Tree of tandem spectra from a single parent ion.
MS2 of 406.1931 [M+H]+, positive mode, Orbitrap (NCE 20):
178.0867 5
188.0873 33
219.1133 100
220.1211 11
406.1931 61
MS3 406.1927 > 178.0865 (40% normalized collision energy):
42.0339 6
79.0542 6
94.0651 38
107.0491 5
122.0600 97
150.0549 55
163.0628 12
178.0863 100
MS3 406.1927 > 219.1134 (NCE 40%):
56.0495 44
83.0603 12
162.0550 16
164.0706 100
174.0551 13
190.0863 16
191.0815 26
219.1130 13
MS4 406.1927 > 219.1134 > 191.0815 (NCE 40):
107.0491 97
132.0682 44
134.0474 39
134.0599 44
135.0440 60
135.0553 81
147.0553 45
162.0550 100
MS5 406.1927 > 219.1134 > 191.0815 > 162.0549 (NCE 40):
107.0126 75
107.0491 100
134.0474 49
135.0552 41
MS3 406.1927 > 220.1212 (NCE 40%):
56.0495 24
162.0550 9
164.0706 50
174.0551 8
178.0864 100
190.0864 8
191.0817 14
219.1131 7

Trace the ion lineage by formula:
C24H25FN3O2+ -(C14H13FN2)-> C10H12NO2+
C24H25FN3O2+ -(C12H10FN)-> C12H15N2O2+ -(C2H4)-> C10H11N2O2+ -(CH3N)-> C9H8NO2+
C24H25FN3O2+ -(C12H9FN)-> C12H16N2O2+
1. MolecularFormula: C24H24FN3O2
2. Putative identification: Adoprazine
3. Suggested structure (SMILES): Fc1ccc(-c2cncc(CN3CCN(c4cccc5c4OCCO5)CC3)c2)cc1
